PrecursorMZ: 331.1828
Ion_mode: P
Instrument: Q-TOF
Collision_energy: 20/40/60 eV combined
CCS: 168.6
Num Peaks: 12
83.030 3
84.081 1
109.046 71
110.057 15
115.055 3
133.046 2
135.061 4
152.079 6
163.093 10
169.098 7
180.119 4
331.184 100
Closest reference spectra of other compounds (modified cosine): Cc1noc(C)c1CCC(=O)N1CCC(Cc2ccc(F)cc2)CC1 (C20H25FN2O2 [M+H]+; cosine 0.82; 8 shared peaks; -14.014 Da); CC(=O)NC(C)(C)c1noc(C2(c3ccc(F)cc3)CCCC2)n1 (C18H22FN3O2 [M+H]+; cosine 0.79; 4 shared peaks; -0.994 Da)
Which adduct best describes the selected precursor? [M+H]+
What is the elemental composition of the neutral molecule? C19H23FN2O2
What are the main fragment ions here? 169.098 C8H13N2O2+; 163.093 C11H12F+; 109.046 C7H6F+
Which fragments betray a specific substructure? 109.046 = fluorobenzyl
Can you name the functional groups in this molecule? amide, benzene ring, aryl fluoride
Structure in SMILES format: Cc1noc(C)c1CCC(=O)NCC1(c2ccc(F)cc2)CCC1
